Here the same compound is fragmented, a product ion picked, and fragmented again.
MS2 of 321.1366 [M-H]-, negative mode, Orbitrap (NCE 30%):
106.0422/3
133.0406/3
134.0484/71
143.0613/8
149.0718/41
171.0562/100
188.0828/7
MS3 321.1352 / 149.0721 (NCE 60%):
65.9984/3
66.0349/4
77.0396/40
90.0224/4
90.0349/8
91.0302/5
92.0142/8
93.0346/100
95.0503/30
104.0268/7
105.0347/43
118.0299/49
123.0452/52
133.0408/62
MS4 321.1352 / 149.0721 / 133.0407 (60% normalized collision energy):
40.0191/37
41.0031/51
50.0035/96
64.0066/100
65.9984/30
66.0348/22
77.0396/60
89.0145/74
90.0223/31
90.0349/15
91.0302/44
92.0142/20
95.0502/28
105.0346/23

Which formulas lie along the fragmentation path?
C18H17N4O2-, minus C10H8N2O gives C8H9N2O-, minus CH4 gives C7H5N2O-
Which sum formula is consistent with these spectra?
C18H18N4O2
Deduced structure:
COc1ccc(C=NNC(=O)CCc2nc3ccccc3[nH]2)cc1
Record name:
3-(1H-benzimidazol-2-yl)-N'-(4-methoxybenzylidene)propanohydrazide
